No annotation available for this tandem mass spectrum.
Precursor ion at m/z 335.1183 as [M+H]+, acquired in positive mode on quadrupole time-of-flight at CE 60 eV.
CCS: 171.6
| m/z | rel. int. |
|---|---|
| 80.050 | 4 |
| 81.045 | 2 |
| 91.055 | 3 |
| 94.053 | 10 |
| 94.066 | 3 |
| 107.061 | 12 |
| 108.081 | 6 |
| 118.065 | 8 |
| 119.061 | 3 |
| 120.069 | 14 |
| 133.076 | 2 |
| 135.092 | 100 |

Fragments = 135.092 C8H11N2+, 120.069 C7H8N2+, 118.065 C8H8N+, 107.061 C6H7N2+, 94.053 C5H6N2+
Formula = C15H18N4O3S
Smiles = NC(=O)c1cccc(S(=O)(=O)NCc2cn3c(n2)CCCC3)c1
Name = 3-[({5H,6H,7H,8H-imidazo[1,2-a]pyridin-2-yl}methyl)sulfamoyl]benzamide
